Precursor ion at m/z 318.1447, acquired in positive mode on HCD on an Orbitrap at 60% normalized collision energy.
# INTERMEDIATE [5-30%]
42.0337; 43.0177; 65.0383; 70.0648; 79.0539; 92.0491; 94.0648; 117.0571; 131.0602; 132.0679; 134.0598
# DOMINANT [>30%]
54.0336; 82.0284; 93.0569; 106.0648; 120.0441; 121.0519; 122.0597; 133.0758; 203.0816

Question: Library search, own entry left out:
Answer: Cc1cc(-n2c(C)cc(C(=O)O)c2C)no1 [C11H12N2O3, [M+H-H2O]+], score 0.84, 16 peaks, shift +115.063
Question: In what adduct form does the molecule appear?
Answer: [M+H]+
Question: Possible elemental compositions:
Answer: C16H19N3O4 (-0.4 ppm), C16H25ClFNS (-1.9 ppm), C9H19N9O2S (-2.6 ppm), C17H15N7 (-4.6 ppm); 19 CHNOPSFCl formulas within 5 ppm
Question: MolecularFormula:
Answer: C16H19N3O4
Question: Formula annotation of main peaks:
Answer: 203.0816 C11H11N2O2+, 122.0597 C7H8NO+, 121.0519 C7H7NO+, 106.0648 C7H8N+, 93.0569 C6H7N+
Question: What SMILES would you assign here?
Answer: Cc1cc(-n2c(C)cc(C(=O)N3CCCC3C(=O)O)c2C)no1
